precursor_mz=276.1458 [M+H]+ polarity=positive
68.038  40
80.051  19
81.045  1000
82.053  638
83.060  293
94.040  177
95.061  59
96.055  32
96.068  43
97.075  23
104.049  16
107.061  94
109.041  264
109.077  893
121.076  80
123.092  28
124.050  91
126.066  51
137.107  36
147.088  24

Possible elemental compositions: C13H17N5O2 (+1.1 ppm), C13H25NOS2 (+2.8 ppm), C10H21ClF3N3 (+3.3 ppm), C8H18ClN9 (+4.2 ppm), C12H22ClN3O2 (-5.6 ppm); 12 CHNOPSFCl formulas within 10 ppm. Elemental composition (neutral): C13H17N5O2. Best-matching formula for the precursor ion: C13H18N5O2+. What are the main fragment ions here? 109.077 C6H9N2+; 109.041 C5H5N2O+; 83.060 C4H7N2+; 82.053 C4H6N2+; 81.045 C4H5N2+. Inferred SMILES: Cn1cncc1C(=O)NC1CCCC1Oc1cn[nH]c1. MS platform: Bruker timsTOF Pro 2. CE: 60 eV. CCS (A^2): 167.2.
